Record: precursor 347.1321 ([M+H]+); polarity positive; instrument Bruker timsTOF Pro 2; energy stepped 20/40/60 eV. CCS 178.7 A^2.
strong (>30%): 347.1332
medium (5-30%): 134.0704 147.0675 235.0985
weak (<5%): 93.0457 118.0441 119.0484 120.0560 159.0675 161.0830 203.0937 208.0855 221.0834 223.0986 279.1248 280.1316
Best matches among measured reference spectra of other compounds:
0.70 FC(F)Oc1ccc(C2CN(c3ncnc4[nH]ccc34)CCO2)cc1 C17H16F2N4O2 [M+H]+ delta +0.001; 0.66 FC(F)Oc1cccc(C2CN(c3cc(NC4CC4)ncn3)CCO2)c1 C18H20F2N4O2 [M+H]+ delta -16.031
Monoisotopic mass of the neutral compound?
346.1241
Empirical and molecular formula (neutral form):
C17H16F2N4O2
Fragment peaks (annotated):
280.1316 C16H16N4O+; 119.0484 C8H7O+
Ring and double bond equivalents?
11
Please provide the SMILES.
FC(F)Oc1cccc(C2CN(c3ncnc4[nH]ccc34)CCO2)c1
What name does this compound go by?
2-[3-(difluoromethoxy)phenyl]-4-{7H-pyrrolo[2,3-d]pyrimidin-4-yl}morpholine
